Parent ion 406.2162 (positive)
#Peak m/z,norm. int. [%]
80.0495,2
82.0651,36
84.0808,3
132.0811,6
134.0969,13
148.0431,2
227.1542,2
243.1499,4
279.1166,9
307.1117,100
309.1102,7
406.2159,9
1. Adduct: [M+H]+
2. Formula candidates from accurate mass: C16H34F2NO6P (-0.6 ppm), C21H31N3O3S (+0.8 ppm), C21H34ClF2NS (+5.1 ppm); 79 CHNOPSFCl formulas within 10 ppm
3. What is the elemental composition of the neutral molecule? C21H31N3O3S
4. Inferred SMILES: CC1CCN(S(=O)(=O)N2CCC(C(=O)N3CCc4ccccc4C3)CC2)CC1
5. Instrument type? Bruker timsTOF Pro 2
6. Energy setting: stepped 20/40/60 eV
7. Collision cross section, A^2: 195.5
